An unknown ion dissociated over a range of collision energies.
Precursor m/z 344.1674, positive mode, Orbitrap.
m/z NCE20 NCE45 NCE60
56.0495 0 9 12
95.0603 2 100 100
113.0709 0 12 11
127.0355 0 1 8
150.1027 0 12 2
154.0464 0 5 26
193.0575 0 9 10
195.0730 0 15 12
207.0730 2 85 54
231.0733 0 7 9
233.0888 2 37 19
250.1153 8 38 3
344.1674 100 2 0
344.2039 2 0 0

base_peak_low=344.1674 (C18H20F2N5+); base_peak_high=95.0603 (C5H7N2+)
Q: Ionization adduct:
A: [M+H]+
Q: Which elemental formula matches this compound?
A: C18H19F2N5
Q: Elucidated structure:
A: Fc1cc(F)ccc1-c1cn2c(n1)CCC(NCc1[nH]ncc1C)C2
